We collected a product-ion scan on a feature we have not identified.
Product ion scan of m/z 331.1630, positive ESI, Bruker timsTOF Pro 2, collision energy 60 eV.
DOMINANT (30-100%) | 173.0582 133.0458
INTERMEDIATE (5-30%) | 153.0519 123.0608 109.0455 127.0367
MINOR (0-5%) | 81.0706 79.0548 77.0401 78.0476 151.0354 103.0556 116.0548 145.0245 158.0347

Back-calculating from [M+H]+, 331.1630 - 1.0073 yields a neutral mass of 330.1557 Da.
formula_candidates=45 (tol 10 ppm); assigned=C16H21F3N2O2; error=+0.6 ppm; rdbe=6
Reading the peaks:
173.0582 C9H8F3+, loss of C7H14N2O2
123.0608 C8H8F+, loss of C8H14F2N2O2
81.0706 C6H9+, loss of C10H13F3N2O2
79.0548 C6H7+, loss of C10H15F3N2O2
Possible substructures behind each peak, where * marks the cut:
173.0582 *Cc1ccc(C(F)(F)F)cc1C
81.0706 *C1CCC(*)CC1
79.0548 *C1CCC(*)CC1
Annotation: Cc1cc(C(F)(F)F)ccc1CNC(=O)NC1CCC(O)CC1, C16H21F3N2O2
